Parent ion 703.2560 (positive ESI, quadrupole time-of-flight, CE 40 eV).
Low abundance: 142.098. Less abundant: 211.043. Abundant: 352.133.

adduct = [2M+H]+
neutral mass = 351.1253
formula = C16H21N3O4S
rdbe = 8
smiles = CC(C)Cc1nnc(NS(=O)(=O)c2cccc3c2OC(C)(C)C3)o1
